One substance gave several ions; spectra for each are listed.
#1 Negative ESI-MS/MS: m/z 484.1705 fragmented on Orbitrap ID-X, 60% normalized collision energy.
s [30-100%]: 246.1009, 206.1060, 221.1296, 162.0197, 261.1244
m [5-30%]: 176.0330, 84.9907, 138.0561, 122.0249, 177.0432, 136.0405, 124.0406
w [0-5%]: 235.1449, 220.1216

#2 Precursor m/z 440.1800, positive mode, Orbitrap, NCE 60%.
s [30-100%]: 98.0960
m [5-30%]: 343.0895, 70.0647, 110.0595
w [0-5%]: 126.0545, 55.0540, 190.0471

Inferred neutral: 439.1723 from 484.1705 as [M+HCOO]-; 439.1727 from 440.1800 as [M+H]+
Q: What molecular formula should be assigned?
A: C21H24F3N3O4
Q: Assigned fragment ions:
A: from the [M+HCOO]- precursor, 261.1244 C14H17N2O3-, 246.1009 C13H14N2O3-, 221.1296 C12H17N2O2-, 206.1060 C11H14N2O2-, 162.0197 C8H4NO3-
Q: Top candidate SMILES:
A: C1CCCN(Cc2cc(=O)c(OC)cn2CC(=O)Nc2ccc(OC(F)(F)F)cc2)C1
